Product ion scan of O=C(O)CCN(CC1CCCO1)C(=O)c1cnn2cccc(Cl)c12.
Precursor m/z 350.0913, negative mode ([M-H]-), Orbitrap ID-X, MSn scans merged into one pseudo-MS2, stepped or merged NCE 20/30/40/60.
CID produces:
Ion m/z | Height | annotation
:-: | :-: | :-:
59.0137 | 2 | C2H3O2-
64.0066 | 5 | 
88.0193 | 2 | C6H2N-
90.0098 | 11 | 
115.0301 | 11 | C7H3N2-
129.0333 | 4 | 
151.0066 | 100 | C7H4ClN2-
157.0280 | 32 | 
172.0978 | 11 | C8H14NO3-
242.0932 | 29 | C13H12N3O2-
278.0695 | 46 | C13H13ClN3O2-
350.0906 | 9 | C16H17ClN3O4-
